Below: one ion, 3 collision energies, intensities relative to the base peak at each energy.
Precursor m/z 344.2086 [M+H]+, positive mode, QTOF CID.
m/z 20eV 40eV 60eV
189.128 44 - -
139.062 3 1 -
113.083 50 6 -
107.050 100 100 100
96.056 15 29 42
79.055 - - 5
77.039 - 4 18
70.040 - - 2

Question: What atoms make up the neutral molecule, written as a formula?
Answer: C18H25N5O2
Question: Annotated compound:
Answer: 1-{[4-(cyclohexyloxy)phenyl]methyl}-3-[1-(1H-1,2,4-triazol-3-yl)ethyl]urea
Question: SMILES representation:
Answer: CC(NC(=O)NCc1ccc(OC2CCCCC2)cc1)c1nc[nH]n1
